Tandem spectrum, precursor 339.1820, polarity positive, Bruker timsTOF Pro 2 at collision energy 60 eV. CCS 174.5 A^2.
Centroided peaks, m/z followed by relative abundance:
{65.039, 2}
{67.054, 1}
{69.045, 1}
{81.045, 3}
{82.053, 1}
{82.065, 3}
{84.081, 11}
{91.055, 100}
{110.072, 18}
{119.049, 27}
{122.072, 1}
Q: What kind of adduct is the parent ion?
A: [M+H]+
Q: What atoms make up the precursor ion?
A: C19H23N4O2+
Q: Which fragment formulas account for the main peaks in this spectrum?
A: 119.049 C8H7O+; 110.072 C5H8N3+; 91.055 C7H7+
Q: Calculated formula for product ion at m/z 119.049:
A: C8H7O+
Q: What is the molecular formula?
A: C19H22N4O2
Q: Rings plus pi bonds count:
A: 11
Q: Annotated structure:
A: CN(c1cccnn1)C1CCN(C(=O)C2Cc3ccccc3O2)CC1
Q: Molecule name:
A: N-[1-(2,3-dihydro-1-benzofuran-2-carbonyl)piperidin-4-yl]-N-methylpyridazin-3-amine
